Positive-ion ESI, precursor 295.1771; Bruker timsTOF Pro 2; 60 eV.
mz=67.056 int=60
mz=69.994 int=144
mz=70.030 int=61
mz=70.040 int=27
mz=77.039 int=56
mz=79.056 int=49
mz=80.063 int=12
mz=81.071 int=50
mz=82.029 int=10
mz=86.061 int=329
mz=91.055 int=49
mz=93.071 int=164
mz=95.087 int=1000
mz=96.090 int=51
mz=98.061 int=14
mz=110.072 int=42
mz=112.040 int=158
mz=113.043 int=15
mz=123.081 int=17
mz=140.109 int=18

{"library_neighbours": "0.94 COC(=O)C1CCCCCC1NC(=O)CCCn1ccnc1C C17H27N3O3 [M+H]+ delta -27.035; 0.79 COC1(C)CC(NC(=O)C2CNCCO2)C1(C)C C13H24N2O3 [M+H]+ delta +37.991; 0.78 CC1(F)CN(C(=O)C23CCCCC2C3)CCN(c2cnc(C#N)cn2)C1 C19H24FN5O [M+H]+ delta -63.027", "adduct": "[M+H]+", "neutral_mass": "294.1692", "candidate_formulas": "C14H22N4O3 (+2.2 ppm), C9H23ClN8O (+5.1 ppm), C14H22F4N2 (-7.1 ppm), C14H25ClF2N2 (+8.1 ppm), C11H26N4O3S (-9.3 ppm); 13 CHNOPSFCl formulas within 10 ppm", "formula": "C14H22N4O3", "fragments": "112.040 C5H6NO2+; 95.087 C7H11+; 93.071 C7H9+; 86.061 C4H8NO+; 70.030 C3H4NO+", "smiles": "O=C(CCCn1cncn1)NC1CCCCCC1C(=O)O"}
